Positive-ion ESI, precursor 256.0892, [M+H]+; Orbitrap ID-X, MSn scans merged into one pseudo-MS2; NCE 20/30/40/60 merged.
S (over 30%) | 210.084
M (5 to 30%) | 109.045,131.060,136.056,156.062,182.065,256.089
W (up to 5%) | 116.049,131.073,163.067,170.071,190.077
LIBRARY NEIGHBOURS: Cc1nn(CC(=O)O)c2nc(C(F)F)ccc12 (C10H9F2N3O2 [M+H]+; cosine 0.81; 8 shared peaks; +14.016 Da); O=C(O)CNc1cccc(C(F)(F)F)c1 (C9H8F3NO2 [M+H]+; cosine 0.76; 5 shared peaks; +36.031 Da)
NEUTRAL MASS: 255.0819
CANDIDATE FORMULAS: C11H11F2N3O2 (0.0 ppm), C6H12ClF2N7 (+3.3 ppm), C14H13N3S (-4.3 ppm), C14H10FN3O (+4.4 ppm), C7H18N3O3PS (+5.0 ppm); 11 CHNOPSFCl formulas within 5 ppm
FORMULA: C11H11F2N3O2
PRECURSOR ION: C11H12F2N3O2+
SMILES: Cc1cc(C(F)F)c2c(C)nn(CC(=O)O)c2n1
